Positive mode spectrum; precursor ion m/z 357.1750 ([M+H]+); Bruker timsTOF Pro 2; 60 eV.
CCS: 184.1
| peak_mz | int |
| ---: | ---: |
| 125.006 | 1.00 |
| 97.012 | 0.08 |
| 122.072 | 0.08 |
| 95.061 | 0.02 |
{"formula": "C19H24N4OS", "smiles": "C1CC2(CCN(C(=O)c3ccc(C)s3)CC2)CN1c1ccc(C)nn1"}
